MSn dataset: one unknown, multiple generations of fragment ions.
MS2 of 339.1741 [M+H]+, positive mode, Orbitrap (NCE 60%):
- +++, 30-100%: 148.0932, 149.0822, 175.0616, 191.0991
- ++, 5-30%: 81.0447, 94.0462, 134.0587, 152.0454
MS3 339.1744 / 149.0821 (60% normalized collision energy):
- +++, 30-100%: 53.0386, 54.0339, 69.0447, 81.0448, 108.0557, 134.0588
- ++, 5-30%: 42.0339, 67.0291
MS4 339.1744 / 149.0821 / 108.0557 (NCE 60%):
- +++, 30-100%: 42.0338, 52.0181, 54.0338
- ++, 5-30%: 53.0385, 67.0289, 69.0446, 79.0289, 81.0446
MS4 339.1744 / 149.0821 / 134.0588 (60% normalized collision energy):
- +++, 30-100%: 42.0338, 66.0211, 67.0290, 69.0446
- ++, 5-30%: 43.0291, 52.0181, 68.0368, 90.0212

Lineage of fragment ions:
C15H21F2N6O+, minus C8H12F2N2O gives C7H9N4+, minus C2H3N gives C5H6N3+
C15H21F2N6O+, minus C8H12F2N2O gives C7H9N4+, minus CH3 gives C6H6N4+
1. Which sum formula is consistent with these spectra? C15H20F2N6O
2. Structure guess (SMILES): Cc1cc2nccc(NC(=O)NC3CCN(CC(F)F)CC3)n2n1
